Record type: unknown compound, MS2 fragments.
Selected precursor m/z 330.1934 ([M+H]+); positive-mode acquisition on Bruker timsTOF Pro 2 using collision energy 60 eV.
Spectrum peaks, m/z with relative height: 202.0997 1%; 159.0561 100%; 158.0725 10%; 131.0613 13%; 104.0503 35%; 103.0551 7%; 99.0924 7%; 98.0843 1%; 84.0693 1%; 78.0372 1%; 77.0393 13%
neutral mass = 329.1852
precursor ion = C17H24N5O2+
fragments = 159.0561 C9H7N2O+, 158.0725 C9H8N3+, 131.0613 C8H7N2+, 99.0924 C5H11N2+, 77.0393 C6H5+
diagnostic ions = 77.0393 = phenyl
formula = C17H23N5O2
rdbe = 9
groups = amide, tertiary amine, benzene ring, piperazine, pyrazole
name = N-ethyl-2-[4-(5-methyl-1H-indazole-3-carbonyl)piperazin-1-yl]acetamide
smiles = CCNC(=O)CN1CCN(C(=O)c2n[nH]c3ccc(C)cc23)CC1
